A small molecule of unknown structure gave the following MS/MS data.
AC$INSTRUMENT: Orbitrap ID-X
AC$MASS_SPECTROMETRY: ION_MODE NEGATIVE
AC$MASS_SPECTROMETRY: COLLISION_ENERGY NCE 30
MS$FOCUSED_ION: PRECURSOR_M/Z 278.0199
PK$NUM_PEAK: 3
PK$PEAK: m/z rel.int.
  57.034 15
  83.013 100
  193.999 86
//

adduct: [M-H]-
formula: C11H9ClF3NO2
name: Fasentin
smiles: CC(=O)CC(=O)Nc1ccc(Cl)c(C(F)(F)F)c1
